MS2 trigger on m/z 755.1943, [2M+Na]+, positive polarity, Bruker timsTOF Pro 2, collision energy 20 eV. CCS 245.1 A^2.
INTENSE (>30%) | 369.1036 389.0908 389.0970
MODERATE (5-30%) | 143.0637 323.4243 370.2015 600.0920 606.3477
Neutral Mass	366.1038
Formula	C20H18N2O3S
Groups	amide, benzene ring, thiazole
Name	N-{3-[(1,3-thiazol-4-yl)methoxy]phenyl}-3,4-dihydro-2H-1-benzopyran-3-carboxamide
Smiles	O=C(Nc1cccc(OCc2cscn2)c1)C1COc2ccccc2C1
